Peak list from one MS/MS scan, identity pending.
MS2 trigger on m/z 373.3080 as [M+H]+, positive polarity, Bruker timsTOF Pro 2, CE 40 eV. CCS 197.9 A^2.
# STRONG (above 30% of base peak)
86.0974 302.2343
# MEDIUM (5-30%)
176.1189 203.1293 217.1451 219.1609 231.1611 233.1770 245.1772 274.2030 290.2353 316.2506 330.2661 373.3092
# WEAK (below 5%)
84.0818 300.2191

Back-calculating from [M+H]+, 373.3080 - 1.0073 yields a neutral mass of 372.3007 Da.
Within 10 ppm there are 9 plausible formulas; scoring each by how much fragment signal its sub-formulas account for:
C18H37FN6O -1.5 ppm, 8%
C21H36N6 +1.6 ppm, 83%
C20H41ClN4 -3.4 ppm, 11%
C20H40N2O4 +5.1 ppm, 62%
We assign C21H36N6, which fits the MS/MS peaks best (+1.6 ppm; RDBE = 7).
Consistent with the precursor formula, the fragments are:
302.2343 C17H28N5+, loss of C4H9N
290.2353 C16H28N5+, loss of C5H9N
274.2030 C15H24N5+, loss of C6H13N
245.1772 C14H21N4+, loss of C7H16N2
231.1611 C13H19N4+, loss of C8H18N2
219.1609 C12H19N4+, loss of C9H18N2
217.1451 C12H17N4+, loss of C9H20N2
203.1293 C11H15N4+, loss of C10H22N2
86.0974 C5H12N+, loss of C16H25N5
The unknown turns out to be 1-[6-cyclopropyl-2-(4-ethyl-1,4-diazepan-1-yl)pyrimidin-4-yl]-4-ethyl-1,4-diazepane; its formula is C21H36N6 and its SMILES is CCN1CCCN(c2cc(C3CC3)nc(N3CCCN(CC)CC3)n2)CC1.
